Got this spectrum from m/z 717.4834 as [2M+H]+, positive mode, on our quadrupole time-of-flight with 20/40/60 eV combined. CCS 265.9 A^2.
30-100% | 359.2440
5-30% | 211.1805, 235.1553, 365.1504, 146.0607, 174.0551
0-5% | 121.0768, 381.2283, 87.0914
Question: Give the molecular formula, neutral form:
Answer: C20H30N4O2
Question: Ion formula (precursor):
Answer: C40H61N8O4+
Question: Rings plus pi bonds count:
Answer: 8
Question: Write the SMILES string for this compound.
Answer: O=C(CCC1CCCC1)N1CCN(C(=O)C2CCc3cn[nH]c3C2)CC1
